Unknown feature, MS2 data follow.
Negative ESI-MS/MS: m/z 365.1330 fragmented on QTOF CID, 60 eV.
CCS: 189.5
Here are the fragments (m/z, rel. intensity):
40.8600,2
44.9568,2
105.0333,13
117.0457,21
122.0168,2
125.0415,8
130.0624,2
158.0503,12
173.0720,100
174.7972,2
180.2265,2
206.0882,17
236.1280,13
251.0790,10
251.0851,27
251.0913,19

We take [M+HCOO]-, so the intact neutral weighs 365.1330 - 44.9982 = 320.1348 Da.
With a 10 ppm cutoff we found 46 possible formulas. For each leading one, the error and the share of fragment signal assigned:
C12H16N8O3 +0.8 ppm, 96%
C10H18F2N8S +1.5 ppm, 96%
C17H21FN2OS -3.3 ppm, 96%
C17H18F2N2O2 +3.6 ppm, 96%
Fragments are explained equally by C17H18F2N2O2 and C12H16N8O3; identified formula C17H18F2N2O2 (+3.6 ppm, RDBE 9).
Consistent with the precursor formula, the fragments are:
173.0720 C10H9N2O-, loss of C8H10F2O3
105.0333 C7H5O-, loss of C11H14F2N2O3
Likely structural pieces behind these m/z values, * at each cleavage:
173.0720 *Nc1cccc(-c2nc(C)co2)c1
Match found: C17H18F2N2O2 / Cc1coc(-c2cccc(NC(=O)CC3CCCC3(F)F)c2)n1
